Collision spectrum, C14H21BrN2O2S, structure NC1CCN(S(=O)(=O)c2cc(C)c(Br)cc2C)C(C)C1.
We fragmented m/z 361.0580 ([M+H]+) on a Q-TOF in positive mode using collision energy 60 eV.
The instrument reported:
     Ion m/z            I   assignment
======================================
      77.039           16        C6H5+
      78.047           25        C6H6+
      82.065            5       C5H8N+
      96.081            2      C6H10N+
     102.047            3        C8H6+
     103.055           45        C8H7+
     104.062          100        C8H8+
     182.981           60      C8H8Br+
